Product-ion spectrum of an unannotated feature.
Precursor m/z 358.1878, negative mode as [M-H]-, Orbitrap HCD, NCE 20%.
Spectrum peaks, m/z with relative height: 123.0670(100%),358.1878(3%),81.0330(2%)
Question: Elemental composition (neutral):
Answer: C18H25N5O3
Question: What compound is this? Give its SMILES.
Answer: COc1ccc(CC(C)CNC(=O)N2CCn3cnnc3C2)cc1OC
